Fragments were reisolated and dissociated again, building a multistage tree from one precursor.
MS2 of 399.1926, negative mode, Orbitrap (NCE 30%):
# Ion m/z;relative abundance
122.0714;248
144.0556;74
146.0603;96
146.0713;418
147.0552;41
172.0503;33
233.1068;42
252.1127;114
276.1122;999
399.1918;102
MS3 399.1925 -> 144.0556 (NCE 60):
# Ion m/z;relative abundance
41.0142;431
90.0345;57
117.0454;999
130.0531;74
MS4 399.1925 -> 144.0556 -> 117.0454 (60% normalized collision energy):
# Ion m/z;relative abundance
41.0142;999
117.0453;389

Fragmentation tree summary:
C23H23N6O- -(C15H17N3O)-> C8H6N3- -(CHN)-> C7H5N2-
- Ionized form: [M-H]-
- Give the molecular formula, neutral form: C23H24N6O
- Report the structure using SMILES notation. c1ccc2[nH]c(CNC(=O)C(Cc3ccccc3)Nc3nc(C)cc(C)n3)nc2c1
